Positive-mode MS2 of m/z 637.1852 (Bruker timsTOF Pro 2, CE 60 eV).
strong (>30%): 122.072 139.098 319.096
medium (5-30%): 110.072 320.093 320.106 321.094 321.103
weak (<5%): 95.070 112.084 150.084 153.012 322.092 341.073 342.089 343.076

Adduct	[2M+H]+
Neutral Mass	318.0884
Formula	C15H15ClN4O2
Smiles	O=C(NCc1nnc2n1CCC2)C1Cc2cc(Cl)ccc2O1
